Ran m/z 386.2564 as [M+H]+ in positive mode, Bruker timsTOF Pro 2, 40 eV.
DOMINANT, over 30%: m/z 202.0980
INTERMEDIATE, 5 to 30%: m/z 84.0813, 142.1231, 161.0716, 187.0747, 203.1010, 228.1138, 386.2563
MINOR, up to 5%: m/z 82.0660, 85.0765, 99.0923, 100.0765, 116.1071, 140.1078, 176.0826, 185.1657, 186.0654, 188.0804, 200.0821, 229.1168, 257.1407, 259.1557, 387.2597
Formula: C21H31N5O2
Groups: methoxy; tertiary amine; aniline nitrogen; benzene ring; piperazine; morpholine; pyrimidine
Smiles: C1CN(C(C)C)CC(CN2CCN(c3ncnc4cccc(OC)c34)CC2)O1
